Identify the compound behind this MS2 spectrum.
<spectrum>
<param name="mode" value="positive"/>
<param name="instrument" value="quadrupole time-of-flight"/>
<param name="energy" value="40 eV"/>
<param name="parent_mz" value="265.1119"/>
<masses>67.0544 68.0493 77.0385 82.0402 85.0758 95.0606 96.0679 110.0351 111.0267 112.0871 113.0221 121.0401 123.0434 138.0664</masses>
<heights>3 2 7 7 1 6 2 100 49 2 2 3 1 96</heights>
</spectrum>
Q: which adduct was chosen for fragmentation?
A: [M+H]+
Q: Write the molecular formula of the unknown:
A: C12H16N4OS
Q: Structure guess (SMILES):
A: C(C)n1cc(NC(=O)NC(C)c2cccs2)cn1
